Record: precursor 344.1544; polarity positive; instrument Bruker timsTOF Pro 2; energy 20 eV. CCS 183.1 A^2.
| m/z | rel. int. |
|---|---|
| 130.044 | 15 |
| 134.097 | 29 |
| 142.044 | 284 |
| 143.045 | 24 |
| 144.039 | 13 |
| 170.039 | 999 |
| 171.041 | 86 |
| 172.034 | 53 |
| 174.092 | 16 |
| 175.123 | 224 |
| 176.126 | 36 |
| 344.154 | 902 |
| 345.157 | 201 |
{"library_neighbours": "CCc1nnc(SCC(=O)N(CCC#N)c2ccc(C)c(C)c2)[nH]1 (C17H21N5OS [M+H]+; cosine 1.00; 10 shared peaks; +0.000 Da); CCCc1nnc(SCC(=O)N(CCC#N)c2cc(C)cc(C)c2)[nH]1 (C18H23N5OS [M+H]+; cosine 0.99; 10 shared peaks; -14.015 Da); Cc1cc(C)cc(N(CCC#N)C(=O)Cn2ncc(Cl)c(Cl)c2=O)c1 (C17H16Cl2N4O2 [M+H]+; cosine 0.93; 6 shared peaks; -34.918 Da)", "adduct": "[M+H]+", "neutral_mass": "343.1467", "candidate_formulas": "C9H23ClFN9S (+0.5 ppm), C17H21N5OS (+1.3 ppm), C12H25NO10 (-2.1 ppm), C19H22ClN3O (+5.8 ppm), C14H25N5OS2 (-8.5 ppm); 50 CHNOPSFCl formulas within 10 ppm", "formula": "C17H21N5OS", "fragments": "175.123 C11H15N2+, 170.039 C6H8N3OS+, 142.044 C5H8N3S+", "groups": "amide, nitrile, thioether, benzene ring", "smiles": "c1(C)cc(C)cc(N(CCC#N)C(=O)CSc2nnc(CC)[nH]2)c1"}
